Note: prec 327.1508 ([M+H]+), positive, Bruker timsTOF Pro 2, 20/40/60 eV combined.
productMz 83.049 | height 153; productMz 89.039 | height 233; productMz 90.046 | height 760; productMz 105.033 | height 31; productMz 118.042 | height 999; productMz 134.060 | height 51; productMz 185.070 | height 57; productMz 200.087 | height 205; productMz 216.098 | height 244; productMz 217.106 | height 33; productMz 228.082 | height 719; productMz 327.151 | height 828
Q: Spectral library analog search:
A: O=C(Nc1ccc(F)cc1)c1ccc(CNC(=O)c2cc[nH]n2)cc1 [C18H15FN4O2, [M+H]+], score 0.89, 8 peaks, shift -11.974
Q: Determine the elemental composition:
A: C19H19FN2O2
Q: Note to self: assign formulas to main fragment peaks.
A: 228.082 C14H11FNO+; 200.087 C13H11FN+; 185.070 C11H9N2O+; 134.060 C8H8NO+; 118.042 C8H6O+; 90.046 C7H6+; 89.039 C7H5+; 83.049 C5H7O+
Q: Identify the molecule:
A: N-(4-fluorophenyl)-4-{[(2-methylcyclopropyl)formamido]methyl}benzamide
Q: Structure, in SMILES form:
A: CC1CC1C(=O)NCc1ccc(C(=O)Nc2ccc(F)cc2)cc1
